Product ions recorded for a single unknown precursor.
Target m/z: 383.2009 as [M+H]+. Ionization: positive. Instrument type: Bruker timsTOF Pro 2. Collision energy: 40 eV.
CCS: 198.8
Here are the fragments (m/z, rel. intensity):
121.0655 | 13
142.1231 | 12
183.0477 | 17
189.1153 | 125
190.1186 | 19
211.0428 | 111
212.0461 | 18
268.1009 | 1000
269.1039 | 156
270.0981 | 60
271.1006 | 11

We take [M+H]+, so the intact neutral weighs 383.2009 - 1.0073 = 382.1936 Da.
Against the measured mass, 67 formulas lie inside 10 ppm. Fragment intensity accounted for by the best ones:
C19H28ClFN4O +0.1 ppm, 84%
C18H28FN4O2P +0.6 ppm, 84%
C17H24F2N6O2 +1.9 ppm, 85%
C19H30N2O4S +2.6 ppm, 85%
C20H23FN6O +4.9 ppm, 85%
Tied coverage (C19H30N2O4S / C17H24F2N6O2). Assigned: C19H30N2O4S | +2.6 ppm | RDBE 6
Working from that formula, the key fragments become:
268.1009 C13H18NO3S+, loss of C6H13NO
211.0428 C10H11O3S+, loss of C9H20N2O
189.1153 C12H15NO+, loss of C7H16NO3S
Pieces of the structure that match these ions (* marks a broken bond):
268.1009 *CCN(C)C(=O)c1cc(S(C)(=O)=O)cc(C)c1C
211.0428 *C(=O)c1cc(S(C)(=O)=O)cc(C)c1C
189.1153 *CCN(C)C(=O)c1cc(*)cc(C)c1C
The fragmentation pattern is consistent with Cc1cc(S(C)(=O)=O)cc(C(=O)N(C)CCN2CC(C)OC(C)C2)c1C, formula C19H30N2O4S.
